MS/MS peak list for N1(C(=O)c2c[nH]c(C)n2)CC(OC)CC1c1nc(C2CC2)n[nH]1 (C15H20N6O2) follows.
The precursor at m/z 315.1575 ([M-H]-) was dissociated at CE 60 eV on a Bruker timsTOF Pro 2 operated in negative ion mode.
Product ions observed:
tall (over 30%): 133.051,148.088
medium (5 to 30%): 81.047,122.072,158.072,173.083,175.099,207.125
Ion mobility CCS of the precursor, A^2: 178.3
